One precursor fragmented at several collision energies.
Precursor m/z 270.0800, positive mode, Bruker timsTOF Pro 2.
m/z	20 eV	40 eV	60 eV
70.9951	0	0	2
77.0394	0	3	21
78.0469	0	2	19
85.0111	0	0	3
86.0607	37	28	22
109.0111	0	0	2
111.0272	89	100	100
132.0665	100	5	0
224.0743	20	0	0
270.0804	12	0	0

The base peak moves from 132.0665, C5H10NO3+, at the lowest energy to 111.0272, C6H7S+, at the highest.
Q: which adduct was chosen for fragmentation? [M+H]+. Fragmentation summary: 224.0743 C11H14NO2S+; 132.0665 C5H10NO3+; 111.0272 C6H7S+; 86.0607 C4H8NO+. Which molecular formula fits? C12H15NO4S. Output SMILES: Cc1ccc(CC(=O)N2CCOCC2C(=O)O)s1.
